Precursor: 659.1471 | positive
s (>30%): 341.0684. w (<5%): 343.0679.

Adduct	[2M+Na]+
Formula	C14H14N4O3S
Rdbe	10
Instrument	Bruker timsTOF Pro 2
Collision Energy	20 eV
Ccs	240.1
